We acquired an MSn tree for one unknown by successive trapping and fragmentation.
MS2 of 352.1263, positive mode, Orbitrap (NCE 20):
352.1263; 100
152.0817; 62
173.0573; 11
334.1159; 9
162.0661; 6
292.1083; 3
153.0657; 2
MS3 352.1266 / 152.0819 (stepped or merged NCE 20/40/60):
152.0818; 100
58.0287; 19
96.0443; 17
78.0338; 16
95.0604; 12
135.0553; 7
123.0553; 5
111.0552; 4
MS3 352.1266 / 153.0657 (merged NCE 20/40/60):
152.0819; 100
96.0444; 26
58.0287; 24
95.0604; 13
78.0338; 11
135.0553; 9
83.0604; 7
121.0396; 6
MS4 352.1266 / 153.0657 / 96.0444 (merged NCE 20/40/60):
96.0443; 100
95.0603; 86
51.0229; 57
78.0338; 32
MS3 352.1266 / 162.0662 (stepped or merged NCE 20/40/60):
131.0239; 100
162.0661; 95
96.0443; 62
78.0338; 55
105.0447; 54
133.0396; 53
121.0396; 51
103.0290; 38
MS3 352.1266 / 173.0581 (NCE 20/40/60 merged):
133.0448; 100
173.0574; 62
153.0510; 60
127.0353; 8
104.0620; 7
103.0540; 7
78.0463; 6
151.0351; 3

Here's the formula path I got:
C17H17F3N3O2+, minus C10H7F3O gives C7H10N3O+
C17H17F3N3O2+, minus C9H9F3O gives C8H8N3O+
C17H17F3N3O2+, minus C8H9N3O2 gives C9H8F3+
Note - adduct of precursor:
[M+H]+
Empirical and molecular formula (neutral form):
C17H16F3N3O2
Elucidated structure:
O=C(NC)c1ccc(NC(=O)C(C)c2ccc(C(F)(F)F)cc2)nc1
